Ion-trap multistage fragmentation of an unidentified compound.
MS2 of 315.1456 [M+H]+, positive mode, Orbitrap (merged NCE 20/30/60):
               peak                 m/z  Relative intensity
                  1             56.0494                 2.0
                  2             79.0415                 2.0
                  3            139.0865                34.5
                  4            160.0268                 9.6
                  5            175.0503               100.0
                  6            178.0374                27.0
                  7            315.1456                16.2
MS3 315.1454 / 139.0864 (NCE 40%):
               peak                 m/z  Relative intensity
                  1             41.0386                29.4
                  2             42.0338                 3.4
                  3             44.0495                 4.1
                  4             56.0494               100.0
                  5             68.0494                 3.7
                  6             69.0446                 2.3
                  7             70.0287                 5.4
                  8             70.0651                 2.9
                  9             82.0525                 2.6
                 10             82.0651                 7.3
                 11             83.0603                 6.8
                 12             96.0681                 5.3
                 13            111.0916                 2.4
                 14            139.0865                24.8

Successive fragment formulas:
C16H19N4O3+, minus C9H8N2O2 gives C7H11N2O+
Q: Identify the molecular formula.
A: C16H18N4O3
Q: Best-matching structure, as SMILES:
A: COc1cccn2ncc(C(=O)N3CCN(C4CC4)C(=O)C3)c12
